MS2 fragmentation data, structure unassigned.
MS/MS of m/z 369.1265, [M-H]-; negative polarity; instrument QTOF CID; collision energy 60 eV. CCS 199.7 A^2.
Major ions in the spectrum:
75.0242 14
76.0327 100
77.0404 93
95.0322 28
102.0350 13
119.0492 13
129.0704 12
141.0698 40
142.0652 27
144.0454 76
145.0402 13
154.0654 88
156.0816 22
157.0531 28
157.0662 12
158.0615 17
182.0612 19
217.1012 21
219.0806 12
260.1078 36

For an [M-H]- ion, the uncharged species has mass 369.1265 + 1.0073 = 370.1338 Da.
Tolerance 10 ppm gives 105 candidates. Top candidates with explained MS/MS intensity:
C13H19FN8O2S +0.6 ppm, 100%
C17H20F2N2O5 -0.7 ppm, 100%
C21H15FN6 -1.2 ppm, 100%
C20H19FN2O4 +2.4 ppm, 100%
Fragment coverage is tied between C20H19FN2O4 and C21H15FN6; the assignment is C20H19FN2O4 (+2.4 ppm, RDBE 12).
Interpreting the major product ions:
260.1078 C18H14NO-, loss of C2H4FNO3
182.0612 C12H8NO-, loss of C8H10FNO3
157.0531 C10H7NO-, loss of C10H11FNO3
156.0816 C11H10N-, loss of C9H8FNO4
154.0654 C11H8N-, loss of C9H10FNO4
144.0454 C9H6NO-, loss of C11H12FNO3
142.0652 C10H8N-, loss of C10H10FNO4
141.0698 C11H9-, loss of C9H9FN2O4
95.0322 C6H4F-, loss of C14H14N2O4
We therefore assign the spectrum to NC(=O)C1(c2ccccc2)CCN(C(=O)c2ccc(C(=O)O)cc2F)CC1, a compound of formula C20H19FN2O4.
